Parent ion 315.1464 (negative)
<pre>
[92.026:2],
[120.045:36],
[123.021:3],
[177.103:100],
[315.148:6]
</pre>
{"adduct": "[M-H]-", "neutral_mass": "316.1535", "candidate_formulas": "C16H20N4O3 (+0.4 ppm), C12H25FO8 (+1.0 ppm), C13H24ClF3N2O (+2.4 ppm), C8H25ClN8OS (-7.5 ppm); 37 CHNOPSFCl formulas within 10 ppm", "formula": "C16H20N4O3", "fragments": "177.103 C10H13N2O-, 120.045 C7H6NO-", "smiles": "Cc1cc(CNC(=O)N2CCN(c3cccc(O)c3)CC2)on1", "instrument": "Bruker timsTOF Pro 2", "collision_energy": "stepped 20/40/60 eV", "ccs": "179.5"}
